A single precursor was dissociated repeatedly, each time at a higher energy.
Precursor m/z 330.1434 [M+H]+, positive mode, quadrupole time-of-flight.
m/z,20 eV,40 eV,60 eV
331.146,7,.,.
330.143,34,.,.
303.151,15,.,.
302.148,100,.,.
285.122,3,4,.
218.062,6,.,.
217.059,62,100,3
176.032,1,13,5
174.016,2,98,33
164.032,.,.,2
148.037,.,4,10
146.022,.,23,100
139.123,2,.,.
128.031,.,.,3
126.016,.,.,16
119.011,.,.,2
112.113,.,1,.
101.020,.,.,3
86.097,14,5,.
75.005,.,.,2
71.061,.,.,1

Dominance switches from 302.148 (C14H19F3N3O+) to 146.022 (C6H3F3N+) across the collision energy range.
- Determine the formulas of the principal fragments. 302.148 C14H19F3N3O+, 217.059 C9H8F3N2O+, 176.032 C7H5F3NO+, 174.016 C7H3F3NO+, 146.022 C6H3F3N+, 126.016 C6H2F2N+, 86.097 C5H12N+
- Which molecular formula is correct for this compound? C15H18F3N3O2
- Please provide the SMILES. CC(C)CC1C(=O)NCCN1C(=O)c1cncc(C(F)(F)F)c1
